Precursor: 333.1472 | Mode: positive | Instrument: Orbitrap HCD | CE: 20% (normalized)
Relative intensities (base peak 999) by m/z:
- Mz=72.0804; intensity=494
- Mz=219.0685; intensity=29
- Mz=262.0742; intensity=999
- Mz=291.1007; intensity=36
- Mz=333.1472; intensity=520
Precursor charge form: [M+H]+. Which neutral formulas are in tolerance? C17H21ClN4O (-1.4 ppm), C12H18F2N6O3 (-2.8 ppm), C10H17F5N6O (+4.6 ppm), C14H22ClFN4O2 (-4.8 ppm); 30 CHNOPSFCl formulas within 5 ppm. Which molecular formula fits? C17H21ClN4O. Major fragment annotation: 291.1007 C14H16ClN4O+; 262.0742 C13H13ClN3O+; 72.0804 C4H10N+. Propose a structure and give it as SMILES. CC1CN(C(=O)Nc2cnn(-c3ccccc3Cl)c2C(C)C)C1.
